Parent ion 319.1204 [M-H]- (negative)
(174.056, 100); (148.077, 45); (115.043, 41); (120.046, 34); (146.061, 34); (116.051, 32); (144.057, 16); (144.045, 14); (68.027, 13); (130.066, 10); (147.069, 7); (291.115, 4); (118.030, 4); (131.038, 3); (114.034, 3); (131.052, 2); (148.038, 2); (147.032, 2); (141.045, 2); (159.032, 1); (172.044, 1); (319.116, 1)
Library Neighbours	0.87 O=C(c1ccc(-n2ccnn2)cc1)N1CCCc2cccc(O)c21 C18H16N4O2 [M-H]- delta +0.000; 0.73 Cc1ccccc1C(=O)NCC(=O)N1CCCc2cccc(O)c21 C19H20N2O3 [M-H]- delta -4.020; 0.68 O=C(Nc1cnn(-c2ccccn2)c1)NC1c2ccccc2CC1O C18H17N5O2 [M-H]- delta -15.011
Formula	C18H16N4O2
Groups	amide; phenol; benzene ring
Smiles	O=C(c1cccc(-n2ccnn2)c1)N1CCCc2cccc(O)c21
Instrument	Bruker timsTOF Pro 2
Collision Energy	40 eV
Ccs	171.2
